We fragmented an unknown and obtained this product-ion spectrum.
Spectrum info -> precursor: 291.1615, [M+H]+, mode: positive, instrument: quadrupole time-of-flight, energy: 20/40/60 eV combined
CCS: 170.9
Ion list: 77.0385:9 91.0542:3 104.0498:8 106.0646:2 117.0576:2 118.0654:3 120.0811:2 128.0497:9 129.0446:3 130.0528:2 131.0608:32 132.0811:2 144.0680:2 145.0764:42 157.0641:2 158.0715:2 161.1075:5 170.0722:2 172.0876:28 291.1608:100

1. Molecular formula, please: C18H18N4
2. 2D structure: c1ccc(N2CCN(c3ncnc4ccccc34)CC2)cc1
